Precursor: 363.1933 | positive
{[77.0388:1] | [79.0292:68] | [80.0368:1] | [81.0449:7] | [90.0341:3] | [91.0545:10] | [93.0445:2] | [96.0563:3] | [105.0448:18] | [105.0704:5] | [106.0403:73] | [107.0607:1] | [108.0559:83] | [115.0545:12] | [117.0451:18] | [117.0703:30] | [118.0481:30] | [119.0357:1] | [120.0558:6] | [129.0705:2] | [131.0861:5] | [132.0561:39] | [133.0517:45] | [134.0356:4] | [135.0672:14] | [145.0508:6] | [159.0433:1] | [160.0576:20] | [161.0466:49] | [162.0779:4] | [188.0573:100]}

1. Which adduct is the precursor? [M+H]+
2. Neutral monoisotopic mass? 362.1855
3. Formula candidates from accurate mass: C22H25F3O (+0.8 ppm), C20H22N6O (+1.4 ppm), C19H35ClS2 (-2.3 ppm), C18H32FO2PS (+4.3 ppm), C17H28F2N2O2S (+5.7 ppm); 58 CHNOPSFCl formulas within 10 ppm
4. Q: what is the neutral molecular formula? C20H22N6O
5. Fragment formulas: 188.0573 C8H6N5O+, 133.0517 C6H5N4+, 79.0292 C4H3N2+
6. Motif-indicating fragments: 91.0545 = benzyl/tropylium
7. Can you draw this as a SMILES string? O=C(NCC1CCc2ccccc2CC1)Nc1cnn(-c2ncccn2)c1
8. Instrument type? Bruker timsTOF Pro 2
9. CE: 60 eV
10. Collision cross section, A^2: 199.0
